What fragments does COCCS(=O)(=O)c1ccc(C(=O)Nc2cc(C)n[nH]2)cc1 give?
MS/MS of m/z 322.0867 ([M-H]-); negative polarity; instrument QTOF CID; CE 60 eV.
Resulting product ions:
76.0321 11 C6H4-
122.0361 100 C5H4N3O-
184.0529 2 C10H6N3O-
199.0760 7
